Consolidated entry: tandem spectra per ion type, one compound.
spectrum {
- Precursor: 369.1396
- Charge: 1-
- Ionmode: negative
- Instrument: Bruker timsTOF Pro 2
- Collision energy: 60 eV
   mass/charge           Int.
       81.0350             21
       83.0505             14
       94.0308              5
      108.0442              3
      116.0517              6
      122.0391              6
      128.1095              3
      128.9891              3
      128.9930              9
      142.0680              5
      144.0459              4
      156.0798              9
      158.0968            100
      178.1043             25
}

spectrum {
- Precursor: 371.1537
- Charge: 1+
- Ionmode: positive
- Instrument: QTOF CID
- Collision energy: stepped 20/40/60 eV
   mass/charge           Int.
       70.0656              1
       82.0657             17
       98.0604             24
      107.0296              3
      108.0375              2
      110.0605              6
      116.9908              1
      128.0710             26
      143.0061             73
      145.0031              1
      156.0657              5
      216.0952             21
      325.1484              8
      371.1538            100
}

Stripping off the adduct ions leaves 370.1469 from 369.1396 as [M-H]-, 370.1464 from 371.1537 as [M+H]+.
formula	C18H24ClFN2O3
fragments	from the [M-H]- precursor, 178.1043 C11H13FN-; 158.0968 C11H12N-; 128.9930 C6H3ClF-; 83.0505 C5H7O-; 81.0350 C5H5O-
smiles	CC(C)CN(Cc1ccc(F)c(Cl)c1)C(=O)C1CCC(C(=O)O)NC1
